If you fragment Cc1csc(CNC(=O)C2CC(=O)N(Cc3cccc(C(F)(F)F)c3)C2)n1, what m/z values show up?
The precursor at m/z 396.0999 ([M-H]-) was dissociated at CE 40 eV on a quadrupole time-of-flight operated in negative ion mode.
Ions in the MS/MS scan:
        mz  abundance
---------------------
   98.0077        100
  209.0395         73
  153.0124         12
  221.0381          6
  181.0445          6
  268.0581          6
  256.0575          5
  110.0245          4
  181.0074          3
  256.0635          2
  181.0407          2
